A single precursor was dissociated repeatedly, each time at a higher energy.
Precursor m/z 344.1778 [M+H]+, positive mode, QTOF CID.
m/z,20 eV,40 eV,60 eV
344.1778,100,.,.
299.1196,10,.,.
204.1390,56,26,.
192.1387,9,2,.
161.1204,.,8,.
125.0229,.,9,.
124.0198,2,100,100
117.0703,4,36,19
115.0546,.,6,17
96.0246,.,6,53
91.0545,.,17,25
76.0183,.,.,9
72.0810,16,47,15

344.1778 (C19H23FN3O2+) dominates at low energy and 124.0198 (C6H3FNO+) at high energy.
fragments	124.0198 C6H3FNO+, 117.0703 C9H9+, 115.0546 C9H7+, 96.0246 C5H3FN+, 91.0545 C7H7+, 72.0810 C4H10N+
formula	C19H22FN3O2
smiles	CCN1CCOC(CNC(=O)c2ccncc2F)C1c1ccccc1
name	N-{[(2S,3S)-4-ethyl-3-phenylmorpholin-2-yl]methyl}-3-fluoropyridine-4-carboxamide
